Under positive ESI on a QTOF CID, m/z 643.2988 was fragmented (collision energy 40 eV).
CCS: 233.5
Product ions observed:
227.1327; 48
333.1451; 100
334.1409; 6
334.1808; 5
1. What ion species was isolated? [2M+Na]+
2. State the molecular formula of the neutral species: C13H19FN6O2
